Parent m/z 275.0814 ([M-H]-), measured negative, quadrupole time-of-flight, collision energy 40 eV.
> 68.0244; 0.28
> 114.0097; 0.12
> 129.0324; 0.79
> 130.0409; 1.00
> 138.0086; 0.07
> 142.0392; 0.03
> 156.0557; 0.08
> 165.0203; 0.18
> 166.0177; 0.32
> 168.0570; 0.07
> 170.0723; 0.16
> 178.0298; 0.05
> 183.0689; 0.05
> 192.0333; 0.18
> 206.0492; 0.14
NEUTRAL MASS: 276.0890
FORMULA: C12H13ClN6
FRAGMENTS: 130.0409 C7H4N3-, 129.0324 C7H3N3-, 68.0244 C2H2N3-
SMILES: Cc1nc(NCCCn2ccnn2)c(Cl)cc1C#N
NAME: 5-chloro-2-methyl-6-{[3-(1H-1,2,3-triazol-1-yl)propyl]amino}pyridine-3-carbonitrile
